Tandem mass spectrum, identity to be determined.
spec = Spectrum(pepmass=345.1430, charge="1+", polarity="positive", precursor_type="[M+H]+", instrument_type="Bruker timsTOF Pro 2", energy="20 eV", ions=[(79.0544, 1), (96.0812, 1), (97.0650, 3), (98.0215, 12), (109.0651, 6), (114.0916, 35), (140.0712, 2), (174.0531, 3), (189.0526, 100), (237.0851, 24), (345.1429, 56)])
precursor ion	C16H20F3N2O3+
formula	C16H19F3N2O3
rdbe	7
groups	methoxy; urea; benzene ring; trifluoromethyl
name	3-{7-oxabicyclo[2.2.1]heptan-2-yl}-1-[2,2,2-trifluoro-1-(4-methoxyphenyl)ethyl]urea
smiles	COc1ccc(C(NC(=O)NC2CC3CCC2O3)C(F)(F)F)cc1
